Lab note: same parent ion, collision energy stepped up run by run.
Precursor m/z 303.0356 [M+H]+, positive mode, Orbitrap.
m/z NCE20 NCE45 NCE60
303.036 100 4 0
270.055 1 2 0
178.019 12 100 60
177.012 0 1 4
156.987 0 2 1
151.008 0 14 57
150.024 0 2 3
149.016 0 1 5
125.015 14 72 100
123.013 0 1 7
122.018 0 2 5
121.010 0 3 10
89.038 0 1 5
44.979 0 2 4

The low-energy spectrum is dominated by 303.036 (C15H12ClN2OS+), the high-energy spectrum by 125.015 (C7H6Cl+).
Top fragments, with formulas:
178.019 C8H6N2OS+, 125.015 C7H6Cl+, 121.010 C7H5S+
Which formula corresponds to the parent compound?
C15H11ClN2OS
Give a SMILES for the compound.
Clc1cccc(CSc2ccc(-c3ccco3)nn2)c1
